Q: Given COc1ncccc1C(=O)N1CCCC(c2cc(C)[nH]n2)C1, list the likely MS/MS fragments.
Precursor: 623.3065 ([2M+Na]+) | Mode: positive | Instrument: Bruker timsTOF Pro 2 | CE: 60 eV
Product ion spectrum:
146.0358 393
158.0618 896
189.0752 999
323.1473 390
Ion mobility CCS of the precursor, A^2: 234.4
